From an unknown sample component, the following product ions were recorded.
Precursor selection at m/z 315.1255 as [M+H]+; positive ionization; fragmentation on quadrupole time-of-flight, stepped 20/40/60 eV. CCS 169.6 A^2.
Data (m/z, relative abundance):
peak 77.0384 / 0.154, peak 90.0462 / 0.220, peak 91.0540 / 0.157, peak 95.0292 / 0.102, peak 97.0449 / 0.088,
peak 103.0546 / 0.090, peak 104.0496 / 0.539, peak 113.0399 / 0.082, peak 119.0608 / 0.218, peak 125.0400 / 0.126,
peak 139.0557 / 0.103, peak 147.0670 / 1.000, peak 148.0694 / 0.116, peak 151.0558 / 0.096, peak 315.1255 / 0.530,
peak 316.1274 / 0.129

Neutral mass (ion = [M+H]+): 315.1255 - 1.0073 = 314.1182 Da.
Formula: C16H15FN4O2, +1.0 ppm, RDBE 11 (one of 46 candidates at 10 ppm).
The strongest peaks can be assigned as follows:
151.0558 C9H8FO+, loss of C7H8N4O
147.0670 C7H7N4+, loss of C9H9FO2
139.0557 C8H8FO+, loss of C8H8N4O
125.0400 C7H6FO+, loss of C9H10N4O
95.0292 C6H4F+, loss of C10H12N4O2
91.0540 C7H7+, loss of C9H9FN4O2
77.0384 C6H5+, loss of C10H11FN4O2; phenyl
Verdict: n1nc(-c2ccccc2)nn1CC(O)COc1ccccc1F (formula C16H15FN4O2).
